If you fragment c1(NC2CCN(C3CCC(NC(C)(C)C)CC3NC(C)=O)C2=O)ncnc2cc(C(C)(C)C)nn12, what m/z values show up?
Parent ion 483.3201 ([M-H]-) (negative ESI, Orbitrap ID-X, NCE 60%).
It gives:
132.056 = 139
133.064 = 66 [C7H7N3-]
148.088 = 1000 [C8H10N3-]
186.042 = 80 [C8H4N5O-]
190.109 = 289 [C9H12N5-]
226.192 = 117 [C12H24N3O-]
483.321 = 65 [C25H39N8O2-]
